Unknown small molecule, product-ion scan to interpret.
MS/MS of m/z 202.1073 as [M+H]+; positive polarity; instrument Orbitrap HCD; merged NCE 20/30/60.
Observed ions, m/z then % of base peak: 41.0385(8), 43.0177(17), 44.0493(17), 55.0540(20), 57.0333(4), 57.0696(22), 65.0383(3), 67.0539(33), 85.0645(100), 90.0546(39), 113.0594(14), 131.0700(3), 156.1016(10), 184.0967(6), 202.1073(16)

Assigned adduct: [M+H]+. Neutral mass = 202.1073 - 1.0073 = 201.1000 Da.
Within 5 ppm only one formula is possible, C9H15NO4, with an error of -0.4 ppm and RDBE 3.
The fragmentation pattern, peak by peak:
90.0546 C3H8NO2+, loss of C6H8O2
85.0645 C5H9O+, loss of C4H7NO3
67.0539 C5H7+, loss of C4H9NO4
57.0696 C4H9+, loss of C5H7NO4; butyl cation
55.0540 C4H7+, loss of C5H9NO4
44.0493 C2H6N+, loss of C7H10O4
43.0177 C2H3O+, loss of C7H13NO3
The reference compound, CC(NC(=O)C1CCOCC1)C(=O)O, has the formula C9H15NO4.
